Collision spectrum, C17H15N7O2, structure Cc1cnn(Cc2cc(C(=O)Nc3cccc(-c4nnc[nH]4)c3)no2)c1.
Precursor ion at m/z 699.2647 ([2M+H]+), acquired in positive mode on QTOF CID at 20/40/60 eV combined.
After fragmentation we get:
high (above 30% of base peak): 164.0822; 350.1370 | mid (5-30%): 95.0617; 187.0610 | low (below 5%): 144.0566
